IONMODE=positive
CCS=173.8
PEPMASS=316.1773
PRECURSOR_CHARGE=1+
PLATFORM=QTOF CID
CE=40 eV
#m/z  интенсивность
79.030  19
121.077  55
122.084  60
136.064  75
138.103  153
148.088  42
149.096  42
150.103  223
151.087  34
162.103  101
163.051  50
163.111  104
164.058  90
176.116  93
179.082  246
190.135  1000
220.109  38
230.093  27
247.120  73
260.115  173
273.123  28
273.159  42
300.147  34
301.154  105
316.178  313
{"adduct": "[M+H]+", "fragments": "260.115 C12H14N5O2+, 190.135 C11H16N3+, 179.082 C9H11N2O2+, 150.103 C8H12N3+, 138.103 C7H12N3+", "formula": "C16H21N5O2", "groups": "methoxy, aniline nitrogen, pyrrolidine, pyrimidine", "smiles": "COc1cnc(C2CCCN2c2ccnc(C(C)C)n2)[nH]c1=O"}
